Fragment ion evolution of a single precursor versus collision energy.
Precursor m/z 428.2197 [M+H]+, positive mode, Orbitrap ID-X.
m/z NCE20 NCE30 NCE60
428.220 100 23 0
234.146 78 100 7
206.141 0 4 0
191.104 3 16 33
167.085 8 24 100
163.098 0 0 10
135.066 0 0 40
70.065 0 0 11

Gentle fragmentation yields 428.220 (C24H26N7O+) as the main ion, while stronger fragmentation makes 167.085 (C13H11+) the main ion.
- Which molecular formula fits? C24H25N7O
- Predicted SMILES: C(C(=O)N1CCN(c2ncnc3c2nnn3CC)CC1)c1ccc(-c2ccccc2)cc1
